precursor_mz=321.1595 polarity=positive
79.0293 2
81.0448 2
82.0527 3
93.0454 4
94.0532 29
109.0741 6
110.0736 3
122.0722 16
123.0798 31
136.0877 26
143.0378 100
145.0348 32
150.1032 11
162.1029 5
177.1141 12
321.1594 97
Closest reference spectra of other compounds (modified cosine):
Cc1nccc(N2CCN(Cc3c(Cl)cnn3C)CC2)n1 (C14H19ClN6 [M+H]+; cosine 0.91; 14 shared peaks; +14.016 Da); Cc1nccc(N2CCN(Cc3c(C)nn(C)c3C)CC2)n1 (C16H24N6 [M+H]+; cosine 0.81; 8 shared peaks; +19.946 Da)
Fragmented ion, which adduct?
[M+H]+
From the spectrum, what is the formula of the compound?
C15H21ClN6
Main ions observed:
143.0378 C6H8ClN2+, 123.0798 C6H9N3+, 94.0532 C5H6N2+
Report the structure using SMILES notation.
Cc1nccc(N2CCN(Cc3c(Cl)c(C)nn3C)CC2)n1
Which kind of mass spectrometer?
Bruker timsTOF Pro 2
CE:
stepped 20/40/60 eV
Collision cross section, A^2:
183.0
